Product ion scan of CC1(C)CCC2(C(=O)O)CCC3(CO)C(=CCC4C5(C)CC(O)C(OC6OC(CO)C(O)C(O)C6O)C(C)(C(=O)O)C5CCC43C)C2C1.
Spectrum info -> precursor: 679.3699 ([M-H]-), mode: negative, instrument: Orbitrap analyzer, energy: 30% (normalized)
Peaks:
m/z: 455.3172; 425.3063; 119.0347; 113.0242; 101.0241; 89.0240; 71.0134; 59.0135
Intensity: 95.0; 51.9; 56.0; 39.9; 53.7; 100.0; 47.9; 78.7
label: C29H43O4-; C28H41O3-; C4H7O4-; C5H5O3-; C4H5O3-; C3H5O3-; C3H3O2-; C2H3O2-
